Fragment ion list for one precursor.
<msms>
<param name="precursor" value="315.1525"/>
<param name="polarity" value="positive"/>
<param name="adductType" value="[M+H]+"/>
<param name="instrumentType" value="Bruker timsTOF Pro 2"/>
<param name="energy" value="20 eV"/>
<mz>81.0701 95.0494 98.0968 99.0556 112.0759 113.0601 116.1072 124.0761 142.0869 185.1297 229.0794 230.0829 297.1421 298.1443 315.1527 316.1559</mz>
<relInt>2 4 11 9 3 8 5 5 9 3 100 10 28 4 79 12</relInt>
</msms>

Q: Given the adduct [M+H]+, what is the neutral mass? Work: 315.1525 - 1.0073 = 314.1452 Da.
Elemental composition C15H20F2N2O3 (+3.3 ppm, RDBE 6), picked from 41 formulas within 10 ppm.
Subformula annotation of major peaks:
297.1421 C15H19F2N2O2+, loss of water (H2O)
229.0794 C10H11F2N2O2+, loss of C5H10O
142.0869 C7H12NO2+, loss of C8H9F2NO
99.0556 C4H7N2O+, loss of C11H14F2O2
98.0968 C6H12N+, loss of C9H9F2NO3
Answer: C15H20F2N2O3, CC(C)(O)C1CN(C(=O)NCCOc2ccc(F)cc2F)C1
